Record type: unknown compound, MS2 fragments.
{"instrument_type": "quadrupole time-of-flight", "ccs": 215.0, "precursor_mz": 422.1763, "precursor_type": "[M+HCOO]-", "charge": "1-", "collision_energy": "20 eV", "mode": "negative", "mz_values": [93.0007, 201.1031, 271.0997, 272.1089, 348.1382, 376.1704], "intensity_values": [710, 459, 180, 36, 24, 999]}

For [M+HCOO]- the neutral molecule weighs 422.1763 - 44.9982 = 377.1781.
Elemental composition C19H27N3O3S (+2.1 ppm, RDBE 8), picked from 68 formulas within 10 ppm.
Major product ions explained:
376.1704 C19H26N3O3S-, loss of formic acid from the adduct (CH2O2)
201.1031 C12H13N2O-, loss of C8H15NO4S
93.0007 C2H5O2S-, loss of C18H23N3O3
Fragment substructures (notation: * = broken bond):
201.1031 *NC(=O)N(CC#C)Cc1ccc(C)cc1
93.0007 *S(=O)(=O)CC
Assigned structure C#CCN(Cc1ccc(C)cc1)C(=O)NC1CCN(S(=O)(=O)CC)CC1; molecular formula C19H27N3O3S.
